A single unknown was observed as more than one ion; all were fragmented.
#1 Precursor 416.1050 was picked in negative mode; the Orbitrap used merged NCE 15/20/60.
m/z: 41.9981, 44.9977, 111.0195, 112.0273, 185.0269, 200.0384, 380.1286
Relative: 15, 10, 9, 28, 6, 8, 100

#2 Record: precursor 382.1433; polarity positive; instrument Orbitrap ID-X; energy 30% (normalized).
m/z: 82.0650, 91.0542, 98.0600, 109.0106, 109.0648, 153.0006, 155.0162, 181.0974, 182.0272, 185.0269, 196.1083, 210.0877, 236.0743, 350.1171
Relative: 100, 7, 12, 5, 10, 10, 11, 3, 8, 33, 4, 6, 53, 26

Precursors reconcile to 381.1356 from 416.1050 as [M+Cl]-; 381.1360 from 382.1433 as [M+H]+.
FORMULA: C17H23N3O5S
FRAGMENTS: from the [M+Cl]- precursor, 380.1286 C17H22N3O5S-; 200.0384 C8H10NO3S-; 111.0195 C4H3N2O2-; 41.9981 CNO-
SMILES: COCc1ccccc1S(=O)(=O)N1CCC(C2(C)NC(=O)NC2=O)CC1
